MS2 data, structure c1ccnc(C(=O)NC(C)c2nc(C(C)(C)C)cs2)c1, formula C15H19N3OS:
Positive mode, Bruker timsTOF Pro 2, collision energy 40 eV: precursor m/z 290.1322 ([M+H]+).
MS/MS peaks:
m/z                   Relative intensity    Ion
-----------------------------------------------------------------
78.035                2                     C5H4N+
112.022               3                     C5H6NS+
138.038               4                     C7H8NS+
152.053               16                    C8H10NS+
153.061               42                    C8H11NS+
168.085               100                   C9H14NS+
